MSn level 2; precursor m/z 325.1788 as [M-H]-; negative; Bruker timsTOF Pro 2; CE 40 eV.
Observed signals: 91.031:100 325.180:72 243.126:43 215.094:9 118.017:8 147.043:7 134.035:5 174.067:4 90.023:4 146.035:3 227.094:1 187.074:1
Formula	C17H22N6O
Smiles	CN1CCCC(CNC(=O)c2cc(C#N)c[nH]2)C1c1ccnn1C
